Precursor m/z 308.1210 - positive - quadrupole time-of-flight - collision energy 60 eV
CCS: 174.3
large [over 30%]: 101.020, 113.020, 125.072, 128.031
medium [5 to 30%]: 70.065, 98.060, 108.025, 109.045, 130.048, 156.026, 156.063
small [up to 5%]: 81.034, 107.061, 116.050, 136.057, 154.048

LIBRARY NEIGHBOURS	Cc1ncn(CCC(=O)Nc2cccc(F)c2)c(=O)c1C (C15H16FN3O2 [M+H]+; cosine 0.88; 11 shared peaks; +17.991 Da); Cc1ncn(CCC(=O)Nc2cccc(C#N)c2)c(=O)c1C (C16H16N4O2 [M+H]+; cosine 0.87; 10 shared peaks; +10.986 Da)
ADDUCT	[M+H]+
NEUTRAL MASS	307.1132
FORMULA	C15H15F2N3O2
FRAGMENTS	156.063 C8H8F2N+, 156.026 C7H4F2NO+, 128.031 C6H4F2N+, 113.020 C6H3F2+, 109.045 C7H6F+
NAME	N-(3,5-difluorophenyl)-3-(4,5-dimethyl-6-oxo-1,6-dihydropyrimidin-1-yl)propanamide
SMILES	Cc1ncn(CCC(=O)Nc2cc(F)cc(F)c2)c(=O)c1C
